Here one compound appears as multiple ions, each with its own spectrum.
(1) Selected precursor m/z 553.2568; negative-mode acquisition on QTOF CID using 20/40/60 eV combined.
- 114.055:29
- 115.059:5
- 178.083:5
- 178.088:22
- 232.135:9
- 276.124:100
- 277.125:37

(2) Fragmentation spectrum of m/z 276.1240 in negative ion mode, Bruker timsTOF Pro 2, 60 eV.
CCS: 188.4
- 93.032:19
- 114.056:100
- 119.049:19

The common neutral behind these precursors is 277.1320 from 553.2568 as [2M-H]-; 277.1313 from 276.1240 as [M-H]-.
Q: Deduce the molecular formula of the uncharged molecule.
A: C15H19NO4
Q: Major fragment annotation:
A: from the [M-H]- precursor, 119.049 C8H7O-, 114.056 C5H8NO2-
Q: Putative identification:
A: 1-[3-(3-methoxyphenyl)propanoyl]pyrrolidine-3-carboxylic acid
Q: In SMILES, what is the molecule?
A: COc1cccc(CCC(=O)N2CCC(C(=O)O)C2)c1
